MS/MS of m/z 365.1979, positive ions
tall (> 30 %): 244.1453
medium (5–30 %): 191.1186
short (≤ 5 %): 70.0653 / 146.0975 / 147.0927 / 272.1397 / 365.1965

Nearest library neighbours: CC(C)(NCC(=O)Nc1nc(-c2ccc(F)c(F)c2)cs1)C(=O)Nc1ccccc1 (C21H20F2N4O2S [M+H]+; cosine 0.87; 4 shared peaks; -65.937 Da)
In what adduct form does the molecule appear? [M+H]+
Candidate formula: C21H24N4O2
Assigned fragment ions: 272.1397 C15H18N3O2+; 244.1453 C14H18N3O+; 191.1186 C11H15N2O+
RDBE: 12
What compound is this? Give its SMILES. CCc1ccc(-c2noc(CNC(C)(C)C(=O)Nc3ccccc3)n2)cc1
Instrument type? Bruker timsTOF Pro 2
Collision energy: 20 eV
Collision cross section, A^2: 194.7
